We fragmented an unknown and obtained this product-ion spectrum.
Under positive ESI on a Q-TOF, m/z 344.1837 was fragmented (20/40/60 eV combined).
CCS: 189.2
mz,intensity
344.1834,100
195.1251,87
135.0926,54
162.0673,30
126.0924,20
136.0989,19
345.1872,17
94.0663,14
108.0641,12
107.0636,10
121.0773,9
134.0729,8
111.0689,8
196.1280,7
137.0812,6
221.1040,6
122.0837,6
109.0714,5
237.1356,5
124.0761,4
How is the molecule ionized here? [M+H]+. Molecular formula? C16H21N7O2. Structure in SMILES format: COC1CN(Cc2cc(-c3cnn(C)c3)no2)CC1c1cn(C)nn1.
